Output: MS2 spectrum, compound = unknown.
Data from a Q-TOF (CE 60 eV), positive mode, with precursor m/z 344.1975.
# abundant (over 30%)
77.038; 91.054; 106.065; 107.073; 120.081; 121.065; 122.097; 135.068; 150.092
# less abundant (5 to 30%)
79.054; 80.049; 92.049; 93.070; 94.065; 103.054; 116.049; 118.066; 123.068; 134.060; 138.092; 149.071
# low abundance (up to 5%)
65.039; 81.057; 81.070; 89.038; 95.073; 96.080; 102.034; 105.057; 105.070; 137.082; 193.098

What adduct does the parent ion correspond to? [M+H]+
What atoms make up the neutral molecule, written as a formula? C19H25N3O3
Output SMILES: COc1ccc(CN(C)C(=O)NCc2c(C)cc(C)nc2OC)cc1
Any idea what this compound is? 1-[(2-methoxy-4,6-dimethylpyridin-3-yl)methyl]-3-[(4-methoxyphenyl)methyl]-3-methylurea
